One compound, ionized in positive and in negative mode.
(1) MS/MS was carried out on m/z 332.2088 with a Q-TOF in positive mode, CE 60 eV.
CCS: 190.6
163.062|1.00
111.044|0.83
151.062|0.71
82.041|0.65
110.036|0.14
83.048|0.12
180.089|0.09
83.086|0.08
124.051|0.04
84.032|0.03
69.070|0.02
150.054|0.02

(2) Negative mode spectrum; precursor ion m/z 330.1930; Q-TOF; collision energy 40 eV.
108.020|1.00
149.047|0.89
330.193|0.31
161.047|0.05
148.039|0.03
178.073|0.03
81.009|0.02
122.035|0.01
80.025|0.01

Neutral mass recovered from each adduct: 331.2015 from 332.2088 as [M+H]+; 331.2003 from 330.1930 as [M-H]-.
Q: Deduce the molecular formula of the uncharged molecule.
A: C17H25N5O2
Q: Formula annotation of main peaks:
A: from the [M+H]+ precursor, 180.089 C7H10N5O+; 163.062 C7H7N4O+; 151.062 C6H7N4O+; 83.086 C6H11+; 83.048 C5H7O+
Q: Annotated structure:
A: O=c1[nH]ccn2c(CCNC(=O)C3CCC(C(C)C)CC3)nnc12
